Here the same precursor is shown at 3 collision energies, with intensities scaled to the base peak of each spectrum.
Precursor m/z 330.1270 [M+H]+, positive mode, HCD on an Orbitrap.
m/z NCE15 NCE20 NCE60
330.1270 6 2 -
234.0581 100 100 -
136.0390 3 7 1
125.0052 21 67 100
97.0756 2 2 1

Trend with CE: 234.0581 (C12H12NO2S+) dominant early, 125.0052 (C6H5OS+) dominant late.
Question: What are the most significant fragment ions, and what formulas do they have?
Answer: 234.0581 C12H12NO2S+, 125.0052 C6H5OS+
Question: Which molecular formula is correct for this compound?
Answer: C17H19N3O2S
Question: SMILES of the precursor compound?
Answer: Cc1csc(C(=O)NCC(c2ccco2)n2nc(C)cc2C)c1
